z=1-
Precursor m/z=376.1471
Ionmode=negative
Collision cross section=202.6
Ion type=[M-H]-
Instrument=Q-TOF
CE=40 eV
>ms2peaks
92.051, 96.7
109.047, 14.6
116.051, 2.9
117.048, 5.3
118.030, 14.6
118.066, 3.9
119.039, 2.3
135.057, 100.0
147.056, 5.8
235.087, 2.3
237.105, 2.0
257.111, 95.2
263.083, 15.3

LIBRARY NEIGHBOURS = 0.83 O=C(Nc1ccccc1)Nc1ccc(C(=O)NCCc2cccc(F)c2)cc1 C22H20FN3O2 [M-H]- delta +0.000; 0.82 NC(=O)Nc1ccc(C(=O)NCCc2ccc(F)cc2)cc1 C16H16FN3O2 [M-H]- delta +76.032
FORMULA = C22H20FN3O2
FRAGMENTS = 263.083 C16H11N2O2-, 257.111 C15H14FN2O-, 135.057 C7H7N2O-
SMILES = O=C(Nc1ccccc1)Nc1ccc(C(=O)NCCc2ccccc2F)cc1
NAME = N-[2-(2-fluorophenyl)ethyl]-4-[(phenylcarbamoyl)amino]benzamide
